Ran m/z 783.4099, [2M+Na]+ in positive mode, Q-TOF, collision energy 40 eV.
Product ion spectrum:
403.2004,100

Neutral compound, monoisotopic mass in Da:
380.2100
Best-fit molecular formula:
C23H28N2O3
Molecular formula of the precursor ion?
C46H56N4NaO6+
